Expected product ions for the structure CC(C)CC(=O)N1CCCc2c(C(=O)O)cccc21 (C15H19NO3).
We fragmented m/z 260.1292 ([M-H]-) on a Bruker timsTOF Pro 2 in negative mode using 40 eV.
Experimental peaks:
77.039 = 36
83.049 = 63
100.076 = 47
103.054 = 106
115.055 = 133
116.050 = 143
128.050 = 170
130.066 = 289
132.082 = 324
216.139 = 1000
CCS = 167.9
